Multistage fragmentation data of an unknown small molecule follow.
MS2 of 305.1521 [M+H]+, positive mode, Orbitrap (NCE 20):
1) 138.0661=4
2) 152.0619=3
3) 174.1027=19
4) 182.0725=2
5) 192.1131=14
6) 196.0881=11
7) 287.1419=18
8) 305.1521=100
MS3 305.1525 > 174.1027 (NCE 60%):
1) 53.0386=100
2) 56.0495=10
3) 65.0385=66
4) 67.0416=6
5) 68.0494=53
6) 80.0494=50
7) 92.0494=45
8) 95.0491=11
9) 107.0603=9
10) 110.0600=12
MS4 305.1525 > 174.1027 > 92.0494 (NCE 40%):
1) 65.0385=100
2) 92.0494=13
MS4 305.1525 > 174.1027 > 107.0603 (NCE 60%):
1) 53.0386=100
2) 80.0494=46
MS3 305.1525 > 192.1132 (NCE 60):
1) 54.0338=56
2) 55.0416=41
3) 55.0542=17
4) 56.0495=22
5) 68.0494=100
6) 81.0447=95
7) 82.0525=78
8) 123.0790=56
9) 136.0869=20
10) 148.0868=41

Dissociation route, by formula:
C14H18FN6O+ -(C4H6FN3O)-> C10H12N3+ -(C4H5N)-> C6H7N2+
C14H18FN6O+ -(C4H4FN3)-> C10H14N3O+
Formula: C14H17FN6O
Name: N-{[(2R,5S)-5-(3-cyclopropyl-1H-1,2,4-triazol-5-yl)oxolan-2-yl]methyl}-5-fluoropyrimidin-2-amine
Smiles: Fc1cnc(NCC2CCC(c3nc(C4CC4)n[nH]3)O2)nc1
